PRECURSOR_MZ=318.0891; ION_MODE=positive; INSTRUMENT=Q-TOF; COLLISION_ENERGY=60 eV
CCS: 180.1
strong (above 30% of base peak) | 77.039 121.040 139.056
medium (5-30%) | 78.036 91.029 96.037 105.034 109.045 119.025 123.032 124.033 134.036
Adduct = [M+H]+
Neutral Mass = 317.0812
Precursor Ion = C15H13FN3O4+
Fragments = 139.056 C8H8FO+; 109.045 C7H6F+; 105.034 C7H5O+; 96.037 C6H5F+; 77.039 C6H5+
Diagnostic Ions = 109.045 = fluorobenzyl; 77.039 = phenyl
Formula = C15H12FN3O4
Rdbe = 11
Groups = ester, methoxy, benzene ring, pyridine, aryl fluoride
Name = (3-fluoro-4-methoxyphenyl)methyl 3-oxo-2H,3H-[1,2,4]triazolo[4,3-a]pyridine-6-carboxylate
Smiles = COc1ccc(COC(=O)c2ccc3n[nH]c(=O)n3c2)cc1F
